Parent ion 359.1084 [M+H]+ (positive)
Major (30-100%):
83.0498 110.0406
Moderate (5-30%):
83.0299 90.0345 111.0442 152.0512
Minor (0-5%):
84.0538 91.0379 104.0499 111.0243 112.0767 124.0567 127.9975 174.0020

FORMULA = C15H19FN2O5S
FRAGMENTS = 152.0512 C8H7FNO+, 110.0406 C6H5FN+, 83.0498 C5H7O+
SMILES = CC(=O)Nc1cc(S(=O)(=O)N2CCOCC23CCOC3)ccc1F
INSTRUMENT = Bruker timsTOF Pro 2
COLLISION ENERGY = 60 eV
